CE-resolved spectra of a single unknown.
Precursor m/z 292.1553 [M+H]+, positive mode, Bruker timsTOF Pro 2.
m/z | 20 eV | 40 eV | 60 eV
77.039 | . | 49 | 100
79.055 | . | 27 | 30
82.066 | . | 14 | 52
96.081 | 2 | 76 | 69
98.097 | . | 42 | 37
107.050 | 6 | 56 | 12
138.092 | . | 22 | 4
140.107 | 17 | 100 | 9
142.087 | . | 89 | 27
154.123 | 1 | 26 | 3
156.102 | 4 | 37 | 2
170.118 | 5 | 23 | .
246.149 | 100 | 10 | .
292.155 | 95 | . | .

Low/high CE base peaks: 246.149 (C15H20NO2+) / 77.039 (C6H5+).
Formula	C16H21NO4
Smiles	O=C(O)CC1CCCN(C(=O)COc2ccccc2)CC1
Name	2-[1-(2-phenoxyacetyl)azepan-4-yl]acetic acid
